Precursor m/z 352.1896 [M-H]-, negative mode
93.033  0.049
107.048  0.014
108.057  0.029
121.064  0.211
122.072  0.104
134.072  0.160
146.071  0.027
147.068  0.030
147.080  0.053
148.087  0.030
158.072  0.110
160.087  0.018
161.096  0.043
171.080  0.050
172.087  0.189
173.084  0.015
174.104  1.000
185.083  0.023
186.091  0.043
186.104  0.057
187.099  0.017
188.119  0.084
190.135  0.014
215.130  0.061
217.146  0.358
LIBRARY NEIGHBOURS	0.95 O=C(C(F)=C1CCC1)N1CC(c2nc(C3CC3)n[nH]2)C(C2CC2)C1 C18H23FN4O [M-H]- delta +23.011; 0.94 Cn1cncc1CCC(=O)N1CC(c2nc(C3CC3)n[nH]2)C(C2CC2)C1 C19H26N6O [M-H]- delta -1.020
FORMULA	C18H23N7O
FRAGMENTS	217.146 C12H17N4-; 215.130 C12H15N4-; 188.119 C11H14N3-; 174.104 C10H12N3-; 172.087 C10H10N3-; 158.072 C9H8N3-; 134.072 C7H8N3-; 122.072 C6H8N3-
GROUPS	amide; pyrrolidine
SMILES	CNc1cnc(C(=O)N2CC(c3nc(C4CC4)n[nH]3)C(C3CC3)C2)cn1
INSTRUMENT	Bruker timsTOF Pro 2
COLLISION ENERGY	60 eV
CCS	198.8
